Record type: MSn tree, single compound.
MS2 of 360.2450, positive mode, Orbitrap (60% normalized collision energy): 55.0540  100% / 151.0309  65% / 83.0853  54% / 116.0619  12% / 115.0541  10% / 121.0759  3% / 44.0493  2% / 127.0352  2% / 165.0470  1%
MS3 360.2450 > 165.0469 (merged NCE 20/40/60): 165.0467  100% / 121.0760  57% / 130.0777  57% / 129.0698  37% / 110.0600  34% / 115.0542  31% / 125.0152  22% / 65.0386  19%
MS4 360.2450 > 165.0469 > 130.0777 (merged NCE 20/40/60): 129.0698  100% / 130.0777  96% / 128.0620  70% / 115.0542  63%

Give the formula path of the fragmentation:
C23H35ClN+ -(C13H25N)-> C10H10Cl+ -(Cl)-> C10H10+
Question: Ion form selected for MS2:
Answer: [M+H]+
Question: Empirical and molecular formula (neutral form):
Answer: C23H34ClN
Question: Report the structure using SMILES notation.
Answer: CCN(CC=Cc1ccc(C2CCCCC2)c(Cl)c1)C1CCCCC1
